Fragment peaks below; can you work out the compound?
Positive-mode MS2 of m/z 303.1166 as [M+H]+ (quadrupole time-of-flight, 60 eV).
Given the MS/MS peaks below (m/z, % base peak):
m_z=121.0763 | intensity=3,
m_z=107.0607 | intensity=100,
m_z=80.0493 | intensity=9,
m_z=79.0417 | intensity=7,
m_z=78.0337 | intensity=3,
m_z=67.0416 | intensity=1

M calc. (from [M+H]+): 303.1166 - 1.0073 = 302.1093 Da
Formula: C16H18N2O2S, +1.4 ppm, RDBE 9 (one of 49 candidates at 10 ppm).
The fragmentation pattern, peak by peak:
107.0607 C6H7N2+, loss of C10H12O2S
80.0493 C5H6N+, loss of C11H13NO2S
79.0417 C5H5N+, loss of C11H14NO2S
78.0337 C5H4N+, loss of C11H15NO2S
Which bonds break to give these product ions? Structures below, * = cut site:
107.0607 *CN(*)c1cccnc1
80.0493 *c1cccnc1
79.0417 *c1cccnc1
78.0337 *c1cccnc1
Result: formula C16H18N2O2S, SMILES CCN(c1cccnc1)S(=O)(=O)c1ccc2c(c1)CCC2
